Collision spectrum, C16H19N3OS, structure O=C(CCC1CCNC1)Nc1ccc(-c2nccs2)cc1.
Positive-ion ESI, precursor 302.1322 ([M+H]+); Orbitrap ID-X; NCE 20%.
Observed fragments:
126.0913 999 C7H12NO+
302.1325 981 C16H20N3OS+
177.0482 924 C9H9N2S+
82.0651 170 C5H8N+
62.0185 164
203.0638 36 C11H11N2S+
